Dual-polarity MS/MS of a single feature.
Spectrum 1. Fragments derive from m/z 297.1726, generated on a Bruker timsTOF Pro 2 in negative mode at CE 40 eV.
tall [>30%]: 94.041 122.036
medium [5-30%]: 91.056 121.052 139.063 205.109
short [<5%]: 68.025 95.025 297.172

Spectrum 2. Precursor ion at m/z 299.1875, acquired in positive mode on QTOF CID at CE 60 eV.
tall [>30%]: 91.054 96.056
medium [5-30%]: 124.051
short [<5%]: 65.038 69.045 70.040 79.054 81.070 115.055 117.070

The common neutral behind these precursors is 298.1799 from 297.1726 as [M-H]-; 298.1802 from 299.1875 as [M+H]+.
From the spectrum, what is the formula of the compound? C17H22N4O. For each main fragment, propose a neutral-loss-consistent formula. from the [M-H]- precursor, 205.109 C10H13N4O-, 122.036 C5H4N3O-, 121.052 C5H5N4-, 94.041 C4H4N3-, 91.056 C7H7-. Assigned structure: O=C(CCc1nnc[nH]1)NC1(Cc2ccccc2)CCCC1.
